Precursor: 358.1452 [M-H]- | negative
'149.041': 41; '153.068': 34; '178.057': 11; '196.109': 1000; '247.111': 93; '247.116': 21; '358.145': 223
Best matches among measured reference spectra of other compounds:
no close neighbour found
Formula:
C15H25N3O5S
Which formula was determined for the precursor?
C15H24N3O5S-
Which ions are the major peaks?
247.111 C10H19N2O3S-; 196.109 C9H14N3O2-; 153.068 C7H9N2O2-
Connectivity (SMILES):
O=C(NC1CC1)C(=O)N1CCN(S(=O)(=O)CC2CCCCO2)CC1
Which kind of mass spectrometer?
Bruker timsTOF Pro 2
Which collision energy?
20 eV
CCS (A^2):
180.7
